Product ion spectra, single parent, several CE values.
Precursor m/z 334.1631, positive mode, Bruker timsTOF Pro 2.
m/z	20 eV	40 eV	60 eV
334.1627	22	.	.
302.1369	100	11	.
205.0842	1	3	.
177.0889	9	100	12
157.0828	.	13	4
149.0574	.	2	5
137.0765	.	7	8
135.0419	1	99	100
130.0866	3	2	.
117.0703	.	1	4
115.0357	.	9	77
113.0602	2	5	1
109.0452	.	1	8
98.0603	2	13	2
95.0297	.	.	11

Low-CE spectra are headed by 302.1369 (C15H19F3NO2+); high-CE spectra are headed by 135.0419 (C6H6F3+).
Which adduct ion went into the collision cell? [M+H]+
Main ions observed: 302.1369 C15H19F3NO2+; 177.0889 C9H12F3+; 157.0828 C9H11F2+; 135.0419 C6H6F3+; 115.0357 C6H5F2+; 98.0603 C5H8NO+
Identify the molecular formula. C16H22F3NO3
Q: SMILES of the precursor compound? COC(=O)C1(CNC(=O)C2C3CCC(CC3)C2C(F)(F)F)CC1
